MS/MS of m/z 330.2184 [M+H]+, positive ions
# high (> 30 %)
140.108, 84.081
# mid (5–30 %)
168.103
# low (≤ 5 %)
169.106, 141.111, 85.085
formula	C19H27N3O2
fragments	168.103 C9H14NO2+; 140.108 C8H14NO+; 84.081 C5H10N+
name	1-[2-(1-methyl-2,3,4,5-tetrahydro-1H-1,4-benzodiazepine-4-carbonyl)piperidin-1-yl]propan-1-one
smiles	CCC(=O)N1CCCCC1C(=O)N1CCN(C)c2ccccc2C1
instrument	Bruker timsTOF Pro 2
collision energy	40 eV
ccs	174.5
